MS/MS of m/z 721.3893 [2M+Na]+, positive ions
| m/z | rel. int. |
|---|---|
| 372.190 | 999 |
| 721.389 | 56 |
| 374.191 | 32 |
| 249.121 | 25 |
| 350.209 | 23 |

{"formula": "C18H27N3O4", "precursor_ion": "C36H54N6NaO8+", "fragments": "372.190 C18H27N3NaO4+", "smiles": "C(=O)(C1CCN(C(=O)N2CCCC2)CC1)N1C2CCC1C(C(=O)O)C2", "instrument": "Bruker timsTOF Pro 2", "collision_energy": "stepped 20/40/60 eV", "ccs": "272.4"}
